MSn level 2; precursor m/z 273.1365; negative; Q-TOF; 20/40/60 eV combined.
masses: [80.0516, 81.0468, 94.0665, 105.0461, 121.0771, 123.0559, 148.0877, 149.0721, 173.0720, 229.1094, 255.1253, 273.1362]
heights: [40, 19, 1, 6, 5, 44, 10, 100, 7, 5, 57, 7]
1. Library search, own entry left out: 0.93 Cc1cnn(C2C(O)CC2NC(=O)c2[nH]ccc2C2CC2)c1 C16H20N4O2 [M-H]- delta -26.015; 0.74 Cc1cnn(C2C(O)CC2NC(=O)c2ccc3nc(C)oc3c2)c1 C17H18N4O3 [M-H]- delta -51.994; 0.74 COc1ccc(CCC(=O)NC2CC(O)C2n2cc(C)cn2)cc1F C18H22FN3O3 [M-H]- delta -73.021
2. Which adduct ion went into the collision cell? [M-H]-
3. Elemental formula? C14H18N4O2
4. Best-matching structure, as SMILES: Cc1cnn(C2C(O)CC2NC(=O)c2[nH]ccc2C)c1
5. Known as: N-[(1S,2R,3R)-3-hydroxy-2-(4-methyl-1H-pyrazol-1-yl)cyclobutyl]-3-methyl-1H-pyrrole-2-carboxamide
